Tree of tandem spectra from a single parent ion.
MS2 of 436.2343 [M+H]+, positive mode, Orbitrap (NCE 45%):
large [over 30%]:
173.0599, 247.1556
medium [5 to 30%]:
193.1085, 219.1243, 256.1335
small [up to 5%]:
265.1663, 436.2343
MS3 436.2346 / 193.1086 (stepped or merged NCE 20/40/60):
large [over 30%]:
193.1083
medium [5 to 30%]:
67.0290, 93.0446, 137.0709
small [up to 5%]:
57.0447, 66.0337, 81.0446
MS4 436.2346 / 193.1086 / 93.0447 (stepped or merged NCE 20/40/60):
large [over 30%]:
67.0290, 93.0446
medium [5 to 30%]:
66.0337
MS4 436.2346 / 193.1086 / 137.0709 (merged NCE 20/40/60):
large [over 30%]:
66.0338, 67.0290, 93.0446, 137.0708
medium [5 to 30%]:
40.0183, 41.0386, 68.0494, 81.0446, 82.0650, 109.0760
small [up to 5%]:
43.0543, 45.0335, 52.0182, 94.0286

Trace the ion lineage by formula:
C24H30N5O3+, minus C15H17NO2 gives C9H13N4O+, minus C2H4N2 gives C7H9N2O+
Formula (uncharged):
C24H29N5O3
2D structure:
CCc1ccc2occ(C(=O)NC3CCCN(c4cc(N5CCOCC5)ncn4)C3)c2c1
